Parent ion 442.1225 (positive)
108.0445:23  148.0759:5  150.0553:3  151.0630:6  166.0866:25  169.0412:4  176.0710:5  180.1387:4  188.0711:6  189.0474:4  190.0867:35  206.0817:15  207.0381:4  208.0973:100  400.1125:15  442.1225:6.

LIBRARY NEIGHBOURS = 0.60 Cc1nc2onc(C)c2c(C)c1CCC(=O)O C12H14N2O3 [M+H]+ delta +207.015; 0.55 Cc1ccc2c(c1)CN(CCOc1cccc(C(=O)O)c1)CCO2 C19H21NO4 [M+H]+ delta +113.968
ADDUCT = [M+H]+
FORMULA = C19H18F3N3O6
FRAGMENTS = 400.1125 C17H17F3N3O5+; 208.0973 C11H14NO3+; 206.0817 C11H12NO3+; 190.0867 C11H12NO2+; 188.0711 C11H10NO2+; 166.0866 C9H12NO2+; 151.0630 C8H9NO2+; 108.0445 C6H6NO+
NEUTRAL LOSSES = C2H2O (ketene) to 400.1125
CLASS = Anilides
NAME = Andarine
SMILES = CC(=O)Nc1ccc(OCC(C)(O)C(=O)Nc2ccc([N+](=O)[O-])c(C(F)(F)F)c2)cc1
INSTRUMENT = Orbitrap ID-X
COLLISION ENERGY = NCE 20
